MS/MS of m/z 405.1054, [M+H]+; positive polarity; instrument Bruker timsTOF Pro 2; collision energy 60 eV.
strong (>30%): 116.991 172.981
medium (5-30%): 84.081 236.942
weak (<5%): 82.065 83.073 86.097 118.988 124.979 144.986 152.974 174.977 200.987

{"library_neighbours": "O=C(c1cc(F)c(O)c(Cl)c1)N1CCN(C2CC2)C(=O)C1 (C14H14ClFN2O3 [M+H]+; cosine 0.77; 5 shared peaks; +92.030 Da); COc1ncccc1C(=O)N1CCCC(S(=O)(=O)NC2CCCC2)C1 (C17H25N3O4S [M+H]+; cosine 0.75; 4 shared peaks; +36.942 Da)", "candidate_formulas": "C11H26ClN6O2PS2 (-0.9 ppm), C17H22ClFN2O4S (+2.1 ppm), C15H26Cl2O8 (-5.8 ppm), C8H21ClF4N8S2 (+6.4 ppm); 215 CHNOPSFCl formulas within 10 ppm", "formula": "C17H22ClFN2O4S", "smiles": "O=C(O)c1cc(S(=O)(=O)N2CCC(N3CCCCC3)CC2)cc(F)c1Cl"}
